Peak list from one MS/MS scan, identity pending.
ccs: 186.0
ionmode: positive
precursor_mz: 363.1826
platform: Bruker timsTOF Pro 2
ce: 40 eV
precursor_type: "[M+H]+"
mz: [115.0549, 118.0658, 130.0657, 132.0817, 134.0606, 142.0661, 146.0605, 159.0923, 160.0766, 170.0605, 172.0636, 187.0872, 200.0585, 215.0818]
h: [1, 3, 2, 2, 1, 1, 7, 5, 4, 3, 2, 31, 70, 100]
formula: C21H22N4O2
smiles: COc1ccccc1-c1nn(C)cc1C(=O)N1CCN(C)c2ccccc21
